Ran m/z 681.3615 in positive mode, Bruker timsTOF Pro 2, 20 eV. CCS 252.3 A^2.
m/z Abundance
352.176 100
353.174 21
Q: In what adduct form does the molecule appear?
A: [2M+Na]+
Q: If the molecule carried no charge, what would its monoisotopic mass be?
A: 329.1852
Q: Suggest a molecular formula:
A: C17H23N5O2
Q: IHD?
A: 9
